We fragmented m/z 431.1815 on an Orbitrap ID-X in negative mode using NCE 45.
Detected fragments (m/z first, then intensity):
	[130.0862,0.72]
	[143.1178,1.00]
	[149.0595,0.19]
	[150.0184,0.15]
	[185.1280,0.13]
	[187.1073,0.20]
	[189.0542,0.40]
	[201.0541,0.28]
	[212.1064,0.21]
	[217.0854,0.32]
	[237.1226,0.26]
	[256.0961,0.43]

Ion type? [M-H]-. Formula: C22H28N2O7. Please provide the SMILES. Cc1c(CCC(=O)NCC(=O)NC(CC(C)C)C(=O)O)c(=O)oc2c(C)c(O)ccc12. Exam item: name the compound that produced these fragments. EiM07-28458.
